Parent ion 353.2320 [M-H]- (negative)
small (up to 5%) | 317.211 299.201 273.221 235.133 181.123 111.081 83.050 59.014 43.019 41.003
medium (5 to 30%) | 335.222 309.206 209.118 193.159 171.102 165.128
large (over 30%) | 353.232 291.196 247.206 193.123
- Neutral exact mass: 354.2406
- Candidate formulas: C14H35N4O4P (-0.9 ppm), C15H35ClN4O3 (-1.4 ppm), C20H34O5 (-3.8 ppm), C14H32F2N6S (+4.4 ppm); 12 CHNOPSFCl formulas within 5 ppm
- Empirical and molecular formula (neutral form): C20H34O5
- Any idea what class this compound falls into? Fatty Acyls / Eicosanoids
- What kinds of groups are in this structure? carboxylic acid; alcohol
- Connectivity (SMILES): CCCCCC(O)C=CC1C(O)CC(O)C1CC=CCCCC(=O)O
- What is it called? (Z)-7-[(1R,3R,5S)-3,5-dihydroxy-2-[(E,3S)-3-hydroxyoct-1-enyl]cyclopentyl]hept-5-enoic acid
- MS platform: Orbitrap ID-X, MSn scans merged into one pseudo-MS2
- CE: merged NCE 20/30/40/60
